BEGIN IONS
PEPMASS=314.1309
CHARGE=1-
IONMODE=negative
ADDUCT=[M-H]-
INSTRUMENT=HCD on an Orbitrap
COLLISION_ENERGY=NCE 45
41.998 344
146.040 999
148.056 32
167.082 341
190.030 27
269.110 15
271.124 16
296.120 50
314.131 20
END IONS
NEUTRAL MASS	315.1383
PRECURSOR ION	C17H17FN3O2-
FRAGMENTS	167.082 C8H11N2O2-; 146.040 C9H5FN-; 41.998 CNO-
DIAGNOSTIC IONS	41.998 = cyanate
FORMULA	C17H18FN3O2
RDBE	10
GROUPS	amide; benzene ring; pyridine; aryl fluoride
SMILES	NC(=O)C1(NC(=O)c2cnc3ccc(F)cc3c2)CCCCC1
